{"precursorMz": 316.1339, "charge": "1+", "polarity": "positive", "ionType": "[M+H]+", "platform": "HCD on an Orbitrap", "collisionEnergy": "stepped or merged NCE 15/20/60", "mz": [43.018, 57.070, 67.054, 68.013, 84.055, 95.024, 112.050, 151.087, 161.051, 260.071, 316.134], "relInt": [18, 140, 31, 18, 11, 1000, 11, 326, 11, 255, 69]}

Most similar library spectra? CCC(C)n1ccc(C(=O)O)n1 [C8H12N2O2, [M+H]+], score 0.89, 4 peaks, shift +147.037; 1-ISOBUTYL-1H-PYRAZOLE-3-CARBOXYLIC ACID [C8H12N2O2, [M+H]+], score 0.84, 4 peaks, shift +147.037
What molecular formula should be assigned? C13H21N3O4S
Characteristic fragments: 57.070 = butyl cation
Rings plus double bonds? 5
Structure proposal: CC(C)(C)n1cc(C(=O)NS(=O)(=O)C2CCCOC2)cn1
